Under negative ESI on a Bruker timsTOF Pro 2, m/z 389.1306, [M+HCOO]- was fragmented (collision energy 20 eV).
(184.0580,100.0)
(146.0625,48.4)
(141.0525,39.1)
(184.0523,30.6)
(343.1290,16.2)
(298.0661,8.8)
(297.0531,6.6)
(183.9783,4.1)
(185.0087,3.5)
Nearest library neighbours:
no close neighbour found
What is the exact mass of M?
344.1336
Which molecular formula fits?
C19H18F2N2O2
Parent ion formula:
C20H19F2N2O4-
Fragment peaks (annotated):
343.1290 C19H17F2N2O2-; 184.0580 C9H8F2NO-; 141.0525 C8H7F2-
Neutral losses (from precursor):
CH2O2 (formic acid from the adduct) to 343.1290
Proposed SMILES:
Cc1cccc2oc(CCNC(=O)Cc3cccc(C(F)F)c3)nc12
Give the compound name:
2-[3-(difluoromethyl)phenyl]-N-[2-(4-methyl-1,3-benzoxazol-2-yl)ethyl]acetamide
